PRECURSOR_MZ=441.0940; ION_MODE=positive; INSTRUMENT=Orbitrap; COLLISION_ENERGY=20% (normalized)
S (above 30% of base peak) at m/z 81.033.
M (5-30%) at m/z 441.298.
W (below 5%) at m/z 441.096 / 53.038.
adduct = [M+H]+
candidate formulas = C22H20N2O4S2 (+0.6 ppm), C15H18ClN8O4P (-2.3 ppm), C15H24ClF3O7S (-3.7 ppm), C16H22FO11P (-3.8 ppm), C16H17ClN6O7 (+4.5 ppm); 166 CHNOPSFCl formulas within 5 ppm
formula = C22H20N2O4S2
fragments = 81.033 C5H5O+
smiles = Cc1ccc(C)c2sc(N(Cc3ccco3)C(=O)c3cccc(S(C)(=O)=O)c3)nc12
